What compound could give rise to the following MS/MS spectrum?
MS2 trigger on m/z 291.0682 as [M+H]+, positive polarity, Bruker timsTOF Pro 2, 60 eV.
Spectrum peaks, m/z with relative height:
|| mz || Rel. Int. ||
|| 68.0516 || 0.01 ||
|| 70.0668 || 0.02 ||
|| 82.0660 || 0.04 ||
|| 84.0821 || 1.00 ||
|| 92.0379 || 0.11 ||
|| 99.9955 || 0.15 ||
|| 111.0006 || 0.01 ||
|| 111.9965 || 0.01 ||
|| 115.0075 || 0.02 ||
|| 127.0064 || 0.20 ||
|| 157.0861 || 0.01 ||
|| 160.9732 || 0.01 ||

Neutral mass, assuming [M+H]+: 291.0682 - 1.0073 = 290.0609 Da.
Of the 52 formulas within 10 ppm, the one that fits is C10H15ClN4O2S (+1.7 ppm, RDBE 5).
Fragment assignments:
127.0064 C5H4ClN2+, loss of C5H12N2O2S
84.0821 C5H10N+, loss of C5H6ClN3O2S; tetrahydropyridinium (piperidine type)
82.0660 C5H8N+, loss of C5H8ClN3O2S
These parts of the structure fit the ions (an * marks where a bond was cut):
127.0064 *c1cc(Cl)cnc1N
84.0821 *C1CCCNC1
82.0660 *C1CCCNC1
Record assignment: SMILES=Nc1ncc(Cl)cc1S(=O)(=O)NC1CCCNC1; formula=C10H15ClN4O2S
